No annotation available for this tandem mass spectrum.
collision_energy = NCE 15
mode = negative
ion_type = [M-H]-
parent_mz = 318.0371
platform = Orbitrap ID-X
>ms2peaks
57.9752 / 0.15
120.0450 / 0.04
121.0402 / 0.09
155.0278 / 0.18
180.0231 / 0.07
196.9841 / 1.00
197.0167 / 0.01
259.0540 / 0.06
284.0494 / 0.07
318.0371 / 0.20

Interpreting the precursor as [M-H]- gives M = 318.0371 + 1.0073, i.e. 319.0444 Da.
38 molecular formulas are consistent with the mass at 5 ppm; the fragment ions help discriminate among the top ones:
C13H15ClFNO3S -0.5 ppm, 82%
C14H13N3O2S2 -1.7 ppm, 100%
C8H12F3N3O5S -1.9 ppm, 99%
C7H16ClFN5O2PS +2.8 ppm, 87%
C8H10ClF4N5O2 -4.8 ppm, 79%
The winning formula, C14H13N3O2S2, shows a -1.7 ppm deviation and RDBE 10.
Annotated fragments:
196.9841 C7H5N2OS2-, loss of C7H7NO
155.0278 C6H7N2OS-, loss of C8H5NOS
120.0450 C7H6NO-, loss of C7H6N2OS2
57.9752 CNS-, loss of C13H12N2O2S
Substructures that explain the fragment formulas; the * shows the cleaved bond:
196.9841 *C(=S)Nc1sc(C)cc1C(N)=O
155.0278 *Nc1sc(C)cc1C(N)=O
120.0450 *NC(=O)c1ccccc1
Formula C14H13N3O2S2 - structure Cc1cc(C(N)=O)c(NC(=S)NC(=O)c2ccccc2)s1.
